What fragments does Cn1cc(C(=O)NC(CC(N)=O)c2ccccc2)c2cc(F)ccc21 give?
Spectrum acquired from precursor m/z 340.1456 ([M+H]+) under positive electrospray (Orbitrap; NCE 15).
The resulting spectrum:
strong (>30%): 176.051 [C10H7FNO+] 323.119 [C19H16FN2O2+]
medium (5-30%): 193.077 [C10H10FN2O+] 281.109 [C17H14FN2O+]
weak (<5%): 340.145 [C19H19FN3O2+]
